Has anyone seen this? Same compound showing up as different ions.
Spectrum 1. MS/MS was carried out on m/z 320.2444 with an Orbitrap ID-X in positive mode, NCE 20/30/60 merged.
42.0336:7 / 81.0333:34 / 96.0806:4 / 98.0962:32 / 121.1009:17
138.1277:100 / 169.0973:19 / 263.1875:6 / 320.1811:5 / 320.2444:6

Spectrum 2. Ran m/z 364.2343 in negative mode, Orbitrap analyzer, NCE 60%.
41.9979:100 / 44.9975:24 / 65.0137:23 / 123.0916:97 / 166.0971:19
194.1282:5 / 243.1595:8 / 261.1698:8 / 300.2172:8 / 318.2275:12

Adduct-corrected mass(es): 319.2371 from 320.2444 as [M+H]+, 319.2361 from 364.2343 as [M+HCOO]-.
1. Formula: C17H29N5O
2. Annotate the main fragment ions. from the [M+HCOO]- precursor, 318.2275 C17H28N5O-; 166.0971 C8H12N3O-; 123.0916 C7H11N2-; 65.0137 C3HN2-; 41.9979 CNO-
3. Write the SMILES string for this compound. CC1(C)CC(=NNC(=O)c2cc(C(C)(C)C)[nH]n2)CC(C)(C)N1
